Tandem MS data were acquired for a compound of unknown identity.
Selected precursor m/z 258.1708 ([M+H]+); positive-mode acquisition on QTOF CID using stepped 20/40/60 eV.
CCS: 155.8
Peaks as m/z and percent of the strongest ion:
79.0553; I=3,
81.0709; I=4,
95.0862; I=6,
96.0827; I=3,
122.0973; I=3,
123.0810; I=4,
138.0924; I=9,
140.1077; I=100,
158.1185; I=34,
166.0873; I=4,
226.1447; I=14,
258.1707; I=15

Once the [M+H]+ adduct is accounted for, M = 258.1708 - 1.0073 = 257.1635 Da.
5 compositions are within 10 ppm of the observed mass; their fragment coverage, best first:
C13H23NO4 +3.2 ppm, 96%
C11H20FN5O -6.5 ppm, 70%
C14H19N5 -2.0 ppm, 9%
C14H24FNS +8.5 ppm, 9%
C13H24ClN3 -9.1 ppm, 9%
For C13H23NO4, m/z 158.1185 corresponds to C8H16NO2+; C11H20FN5O offers no such fragment.
Formula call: C13H23NO4 | +3.2 ppm | RDBE 3
Fragment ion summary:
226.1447 C12H20NO3+, loss of methanol (CH4O)
166.0873 C9H12NO2+, loss of C4H12O2
158.1185 C8H16NO2+, loss of C5H8O2
140.1077 C8H14NO+, loss of C5H10O3
138.0924 C8H12NO+, loss of C5H12O3
95.0862 C7H11+, loss of C6H13NO4
81.0709 C6H9+, loss of C7H15NO4
Conclusion: 3-[1-(3-methoxybutanoyl)piperidin-2-yl]propanoic acid, C13H23NO4, COC(C)CC(=O)N1CCCCC1CCC(=O)O.
